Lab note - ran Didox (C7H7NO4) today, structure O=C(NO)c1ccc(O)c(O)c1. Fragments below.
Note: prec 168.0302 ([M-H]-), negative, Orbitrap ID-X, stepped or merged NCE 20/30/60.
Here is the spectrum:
DOMINANT (over 30%) | 41.9982 108.0214 150.0193 151.0272 168.0299
INTERMEDIATE (5 to 30%) | 41.0029 66.0345 94.0295 111.0085 122.0245 124.0163 125.0241
